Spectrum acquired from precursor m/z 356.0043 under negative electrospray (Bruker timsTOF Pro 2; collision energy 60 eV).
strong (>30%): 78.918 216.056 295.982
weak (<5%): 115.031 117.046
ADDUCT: [M-H]-
NEUTRAL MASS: 357.0113
FORMULA: C16H12BrN3O2
FRAGMENTS: 295.982 C14H7BrN3-; 216.056 C14H6N3-; 78.918 Br-
DIAGNOSTIC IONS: 78.918 = bromide
GROUPS: amide; benzene ring; aryl bromide
SMILES: CC(=O)Nc1cc(Br)ccc1-c1nc2ccccc2nc1O
